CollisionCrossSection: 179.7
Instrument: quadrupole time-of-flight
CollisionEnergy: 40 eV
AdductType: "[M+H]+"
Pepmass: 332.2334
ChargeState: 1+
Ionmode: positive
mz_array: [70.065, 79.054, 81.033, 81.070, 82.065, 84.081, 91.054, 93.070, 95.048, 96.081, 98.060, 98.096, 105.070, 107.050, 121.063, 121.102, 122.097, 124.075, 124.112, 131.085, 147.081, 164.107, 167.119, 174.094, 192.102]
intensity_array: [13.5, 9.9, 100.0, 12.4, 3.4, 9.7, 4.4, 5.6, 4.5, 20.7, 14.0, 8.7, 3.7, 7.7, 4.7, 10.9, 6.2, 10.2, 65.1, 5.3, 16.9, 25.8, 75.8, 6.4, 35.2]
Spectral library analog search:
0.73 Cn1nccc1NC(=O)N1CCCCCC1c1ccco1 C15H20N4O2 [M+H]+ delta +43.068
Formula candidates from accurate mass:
C19H29N3O2 (+0.4 ppm), C17H34NO3P (-4.5 ppm), C18H34ClNO2 (-5.1 ppm), C12H26FN9O (+5.1 ppm), C15H25N9 (+8.5 ppm); 12 CHNOPSFCl formulas within 10 ppm
What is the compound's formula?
C19H29N3O2
Write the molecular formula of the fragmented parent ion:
C19H30N3O2+
Q: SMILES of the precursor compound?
C1CC1N1CCC(NC(=O)N2CCCCCC2c2ccco2)CC1
